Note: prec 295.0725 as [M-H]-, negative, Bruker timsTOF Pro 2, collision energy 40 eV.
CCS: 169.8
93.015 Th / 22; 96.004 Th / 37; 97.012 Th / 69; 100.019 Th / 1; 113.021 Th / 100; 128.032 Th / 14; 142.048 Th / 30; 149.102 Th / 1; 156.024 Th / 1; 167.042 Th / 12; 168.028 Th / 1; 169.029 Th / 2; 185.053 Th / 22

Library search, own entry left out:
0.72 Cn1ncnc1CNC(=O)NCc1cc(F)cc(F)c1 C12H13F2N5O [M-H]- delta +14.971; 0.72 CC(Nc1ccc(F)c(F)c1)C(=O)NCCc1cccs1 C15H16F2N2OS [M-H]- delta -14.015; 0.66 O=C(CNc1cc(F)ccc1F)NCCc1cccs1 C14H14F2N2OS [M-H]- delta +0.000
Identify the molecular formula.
C14H14F2N2OS
Determine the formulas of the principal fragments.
185.053 C8H7F2N2O-; 167.042 C8H5F2N2-; 142.048 C7H6F2N-; 128.032 C6H4F2N-; 113.021 C6H3F2-; 97.012 C5H5S-; 96.004 C5H4S-; 93.015 C6H2F-
Candidate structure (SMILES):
O=C(CNc1cc(F)cc(F)c1)NCCc1cccs1
What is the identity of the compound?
2-[(3,5-difluorophenyl)amino]-N-[2-(thiophen-2-yl)ethyl]acetamide
